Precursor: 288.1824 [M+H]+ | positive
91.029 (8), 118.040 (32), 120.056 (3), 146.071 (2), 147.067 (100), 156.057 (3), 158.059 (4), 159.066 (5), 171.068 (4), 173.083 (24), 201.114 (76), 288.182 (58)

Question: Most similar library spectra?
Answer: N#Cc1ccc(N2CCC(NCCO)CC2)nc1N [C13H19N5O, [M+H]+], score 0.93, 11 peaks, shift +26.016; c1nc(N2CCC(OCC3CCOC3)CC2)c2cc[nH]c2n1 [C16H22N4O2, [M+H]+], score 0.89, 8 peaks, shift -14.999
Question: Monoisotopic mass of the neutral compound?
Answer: 287.1746
Question: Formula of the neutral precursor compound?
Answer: C15H21N5O
Question: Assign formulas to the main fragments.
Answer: 201.114 C11H13N4+, 173.083 C9H9N4+, 171.068 C9H7N4+, 159.066 C8H7N4+, 147.067 C7H7N4+, 118.040 C6H4N3+, 91.029 C5H3N2+
Question: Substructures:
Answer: alcohol; tertiary amine; nitrile; pyridine; piperidine; pyrrolidine
Question: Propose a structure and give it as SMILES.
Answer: N#Cc1ccc(N2CCC(N3CCC(O)C3)CC2)nc1N
Question: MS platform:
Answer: Bruker timsTOF Pro 2
Question: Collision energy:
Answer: 20/40/60 eV combined
Question: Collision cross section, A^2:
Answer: 167.5
